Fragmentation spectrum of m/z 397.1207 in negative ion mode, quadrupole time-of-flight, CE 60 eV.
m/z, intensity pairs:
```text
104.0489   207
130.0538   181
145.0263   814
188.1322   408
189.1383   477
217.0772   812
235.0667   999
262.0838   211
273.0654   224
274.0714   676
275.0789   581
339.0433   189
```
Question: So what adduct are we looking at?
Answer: [M-H]-
Question: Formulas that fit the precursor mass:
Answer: C19H21F3N2O2S (+1.0 ppm), C17H24ClN4O3P (+1.3 ppm), C16H23Cl2F3N4 (+7.0 ppm), C26H19FO3 (-9.7 ppm); 171 CHNOPSFCl formulas within 10 ppm
Question: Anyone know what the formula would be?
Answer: C19H21F3N2O2S
Question: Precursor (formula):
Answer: C19H20F3N2O2S-
Question: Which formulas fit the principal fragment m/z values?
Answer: 189.1383 C12H17N2-, 188.1322 C12H16N2-, 145.0263 C7H4F3-
Question: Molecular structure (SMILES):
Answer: O=S(=O)(Nc1ccc2c(c1)CN(CCCC)C2)c1ccccc1C(F)(F)F
